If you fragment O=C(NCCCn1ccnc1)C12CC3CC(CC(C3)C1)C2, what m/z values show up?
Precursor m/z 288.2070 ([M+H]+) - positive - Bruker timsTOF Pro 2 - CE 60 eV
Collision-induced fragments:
- over 30%: 135.117 [C10H15+]
- 5 to 30%: 79.054 [C6H7+] 93.070 [C7H9+] 107.086 [C8H11+] 220.170 [C14H22NO+]
- up to 5%: 77.038 81.070 [C6H9+] 91.054
